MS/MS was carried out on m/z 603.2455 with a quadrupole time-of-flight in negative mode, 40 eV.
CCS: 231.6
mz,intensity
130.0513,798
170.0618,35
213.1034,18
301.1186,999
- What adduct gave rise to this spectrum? [2M-H]-
- What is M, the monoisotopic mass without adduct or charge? 302.1267
- What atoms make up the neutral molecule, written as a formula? C16H18N2O4
- What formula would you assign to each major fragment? 301.1186 C16H17N2O4-; 170.0618 C11H8NO-; 130.0513 C5H8NO3-
- Predicted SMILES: Cc1cccc2[nH]cc(CC(=O)N3CCOC(C(=O)O)C3)c12
